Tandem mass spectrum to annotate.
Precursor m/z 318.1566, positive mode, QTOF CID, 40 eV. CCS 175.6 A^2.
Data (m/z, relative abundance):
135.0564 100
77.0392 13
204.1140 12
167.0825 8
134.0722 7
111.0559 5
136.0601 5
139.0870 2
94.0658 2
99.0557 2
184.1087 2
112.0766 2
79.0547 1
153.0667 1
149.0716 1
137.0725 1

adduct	[M+H]+
neutral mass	317.1488
precursor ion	C15H20N5O3+
fragments	204.1140 C11H14N3O+, 167.0825 C8H11N2O2+, 135.0564 C7H7N2O+, 134.0722 C7H8N3+, 111.0559 C5H7N2O+
formula	C15H19N5O3
rdbe	9
groups	amide, pyrazole
smiles	c1(C2CC2)cc(C(=O)NC2COCC2Oc2cnn(C)c2)n[nH]1
